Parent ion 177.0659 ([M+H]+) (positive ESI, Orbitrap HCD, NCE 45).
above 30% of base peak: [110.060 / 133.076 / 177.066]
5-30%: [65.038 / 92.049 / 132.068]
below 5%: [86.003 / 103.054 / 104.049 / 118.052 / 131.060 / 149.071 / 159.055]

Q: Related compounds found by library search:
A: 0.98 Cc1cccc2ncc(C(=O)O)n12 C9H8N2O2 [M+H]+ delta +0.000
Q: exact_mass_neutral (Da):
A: 176.0586
Q: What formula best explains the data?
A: C9H8N2O2
Q: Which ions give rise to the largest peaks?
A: 159.055 C9H7N2O+, 133.076 C8H9N2+, 132.068 C8H8N2+, 131.060 C8H7N2+, 118.052 C7H6N2+
Q: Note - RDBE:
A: 7
Q: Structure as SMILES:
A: Cc1ccn2c(C(=O)O)cnc2c1
Q: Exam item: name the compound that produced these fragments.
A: 7-methylimidazo[1,2-a]pyridine-3-carboxylic acid
